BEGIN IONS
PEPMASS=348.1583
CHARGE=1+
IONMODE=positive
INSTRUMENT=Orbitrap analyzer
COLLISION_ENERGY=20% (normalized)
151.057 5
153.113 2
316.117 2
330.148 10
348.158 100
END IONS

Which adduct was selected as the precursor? [M+H]+. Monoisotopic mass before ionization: 347.1513. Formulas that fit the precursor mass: C12H27FNO7P (+0.3 ppm), C17H22ClN5O (-0.8 ppm), C15H18FN7O2 (+1.2 ppm), C9H24Cl2FN9 (-1.6 ppm), C14H22F5NO3 (-2.8 ppm); 29 CHNOPSFCl formulas within 5 ppm. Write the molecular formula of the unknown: C17H22ClN5O. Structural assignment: Cc1cc(N(C)C)nc(NCCNC(=O)Cc2ccc(Cl)cc2)n1.
